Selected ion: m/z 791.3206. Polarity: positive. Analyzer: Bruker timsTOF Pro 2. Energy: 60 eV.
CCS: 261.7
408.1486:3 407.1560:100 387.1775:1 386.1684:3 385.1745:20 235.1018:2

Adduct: [2M+Na]+
Formula: C19H23F3N2O3
Smiles: CN(C(=O)Cc1ccc(N2CCOC2=O)cc1)C1CCC(C(F)(F)F)CC1
Name: N-methyl-2-[4-(2-oxo-1,3-oxazolidin-3-yl)phenyl]-N-[(1s,4s)-4-(trifluoromethyl)cyclohexyl]acetamide
